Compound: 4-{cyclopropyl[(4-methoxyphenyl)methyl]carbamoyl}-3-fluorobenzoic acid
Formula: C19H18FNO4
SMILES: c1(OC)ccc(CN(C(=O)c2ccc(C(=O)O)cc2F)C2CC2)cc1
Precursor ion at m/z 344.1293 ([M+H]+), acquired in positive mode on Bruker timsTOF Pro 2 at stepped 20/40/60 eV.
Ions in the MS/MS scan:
{"mz_array": [77.039, 78.047, 91.055, 121.065, 167.014], "intensity_array": [6, 4, 5, 100, 15]}
CCS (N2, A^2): 258.6
